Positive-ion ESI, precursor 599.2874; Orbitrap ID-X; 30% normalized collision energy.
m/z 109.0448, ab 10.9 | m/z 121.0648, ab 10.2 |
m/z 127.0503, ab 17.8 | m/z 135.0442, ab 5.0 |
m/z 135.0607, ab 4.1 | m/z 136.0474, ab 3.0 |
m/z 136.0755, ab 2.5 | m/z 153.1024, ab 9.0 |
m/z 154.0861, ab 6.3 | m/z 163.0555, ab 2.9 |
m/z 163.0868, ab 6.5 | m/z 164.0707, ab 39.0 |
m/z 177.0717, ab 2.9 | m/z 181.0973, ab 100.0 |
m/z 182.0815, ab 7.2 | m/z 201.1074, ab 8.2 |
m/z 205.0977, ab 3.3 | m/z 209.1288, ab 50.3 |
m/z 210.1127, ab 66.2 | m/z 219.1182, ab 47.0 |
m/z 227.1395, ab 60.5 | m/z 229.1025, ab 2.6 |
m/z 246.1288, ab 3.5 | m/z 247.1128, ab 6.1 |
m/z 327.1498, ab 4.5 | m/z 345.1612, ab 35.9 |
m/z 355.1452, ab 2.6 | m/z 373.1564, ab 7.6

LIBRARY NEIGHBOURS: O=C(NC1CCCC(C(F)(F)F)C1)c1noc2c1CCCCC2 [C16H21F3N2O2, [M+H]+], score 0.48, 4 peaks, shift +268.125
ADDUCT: [M+H]+
FORMULA: C31H39FN4O7
DIAGNOSTIC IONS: 109.0448 = fluorobenzyl
SMILES: CCOC(=O)C=CC(CC1CCNC1=O)NC(=O)C(CC(=O)C(NC(=O)c1cc(C)on1)C(C)C)Cc1ccc(F)cc1
NAME: Rupintrivir
